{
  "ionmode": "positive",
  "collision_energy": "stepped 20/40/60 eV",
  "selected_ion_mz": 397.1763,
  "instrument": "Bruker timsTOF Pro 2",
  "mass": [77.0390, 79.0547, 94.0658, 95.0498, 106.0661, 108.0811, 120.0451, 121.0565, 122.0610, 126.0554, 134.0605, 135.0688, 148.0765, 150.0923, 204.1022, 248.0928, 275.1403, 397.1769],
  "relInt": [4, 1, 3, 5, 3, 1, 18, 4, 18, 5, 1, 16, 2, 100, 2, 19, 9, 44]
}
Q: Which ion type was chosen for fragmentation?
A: [M+H]+
Q: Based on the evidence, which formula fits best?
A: C22H24N2O5
Q: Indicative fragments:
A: 77.0390 = phenyl
Q: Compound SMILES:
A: CCOc1ccccc1N1CC(C(=O)N2CCOc3cc(O)ccc3C2)CC1=O
